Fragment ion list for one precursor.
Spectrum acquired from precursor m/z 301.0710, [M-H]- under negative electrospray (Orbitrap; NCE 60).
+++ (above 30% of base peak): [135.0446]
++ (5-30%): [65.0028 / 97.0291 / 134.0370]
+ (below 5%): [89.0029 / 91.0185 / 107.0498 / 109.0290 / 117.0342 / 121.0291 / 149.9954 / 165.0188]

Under [M-H]-, neutral M equals 301.0710 + 1.0073 = 302.0783 Da.
How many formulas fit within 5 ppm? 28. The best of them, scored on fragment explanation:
C11H15ClN4O4 +0.3 ppm, 100%
C10H15N4O5P +0.9 ppm, 100%
C16H14O6 -2.5 ppm, 100%
Candidate C16H14O6 preferred (-2.5 ppm, RDBE 10); candidates such as C11H15ClN4O4 achieve the same coverage only with more heteroatom kinds.
My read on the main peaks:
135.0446 C8H7O2-, loss of C8H6O4
134.0370 C8H6O2-, loss of C8H7O4
97.0291 C5H5O2-, loss of C11H8O4
89.0029 C6HO-, loss of C10H12O5
Cleaved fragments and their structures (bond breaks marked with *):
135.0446 *CC(*)c1cc(O)cc(O)c1
134.0370 *CC(*)c1cc(O)cc(O)c1
Structure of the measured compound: Blumeatin, C16H14O6, COc1cc(O)c2c(c1)OC(c1cc(O)cc(O)c1)CC2=O.
A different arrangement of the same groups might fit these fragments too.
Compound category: Phenylpropanoids and polyketides > Flavonoids > O-methylated flavonoids
Reported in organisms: Vitex agnus-castus, Dodonaea viscosa
